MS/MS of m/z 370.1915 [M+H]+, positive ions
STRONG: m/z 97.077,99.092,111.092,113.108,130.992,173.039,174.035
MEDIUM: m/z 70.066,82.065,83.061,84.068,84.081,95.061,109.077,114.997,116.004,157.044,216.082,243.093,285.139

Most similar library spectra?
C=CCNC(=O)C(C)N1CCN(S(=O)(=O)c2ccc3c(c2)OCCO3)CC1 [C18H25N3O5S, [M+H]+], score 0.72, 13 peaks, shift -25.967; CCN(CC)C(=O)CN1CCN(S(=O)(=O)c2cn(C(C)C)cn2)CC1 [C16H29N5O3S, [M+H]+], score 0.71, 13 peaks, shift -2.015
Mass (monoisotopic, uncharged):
369.1835
Possible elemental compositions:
C16H27N5O3S (+2.1 ppm), C13H25F6N3O2 (-2.4 ppm), C14H29F2N5S2 (+2.7 ppm), C11H25F2N9OS (-7.7 ppm); 49 CHNOPSFCl formulas within 10 ppm
What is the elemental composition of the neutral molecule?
C16H27N5O3S
Write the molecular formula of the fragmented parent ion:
C16H28N5O3S+
From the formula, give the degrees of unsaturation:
6
What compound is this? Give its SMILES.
CC(C(=O)NC1CC1)N1CCN(S(=O)(=O)c2cn(C(C)C)cn2)CC1
MS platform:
Bruker timsTOF Pro 2
Collision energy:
60 eV
Collision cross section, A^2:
189.7
